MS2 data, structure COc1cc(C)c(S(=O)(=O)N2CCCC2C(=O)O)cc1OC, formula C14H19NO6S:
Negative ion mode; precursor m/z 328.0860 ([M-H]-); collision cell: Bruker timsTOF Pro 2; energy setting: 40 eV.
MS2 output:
93.034 0.04, 121.030 0.35, 136.053 0.83, 151.077 1.00, 152.048 0.05, 200.014 0.06, 215.038 0.45
